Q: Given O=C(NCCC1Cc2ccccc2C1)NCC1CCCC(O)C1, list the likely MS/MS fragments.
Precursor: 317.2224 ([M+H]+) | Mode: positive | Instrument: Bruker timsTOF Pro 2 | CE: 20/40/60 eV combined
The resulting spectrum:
67.0549:43[C5H7+] 91.0547:46[C7H7+] 93.0703:32[C7H9+] 95.0859:455[C7H11+] 105.0703:24[C8H9+] 112.1124:268[C7H14N+] 115.0547:32[C9H7+] 117.0701:118[C9H9+] 130.0778:24[C10H10+] 130.1230:104[C7H16NO+] 143.0857:24[C11H11+] 145.1015:215[C11H13+] 162.1283:104[C11H16N+] 299.2122:999[C19H27N2O+] 317.2227:228[C19H29N2O2+]
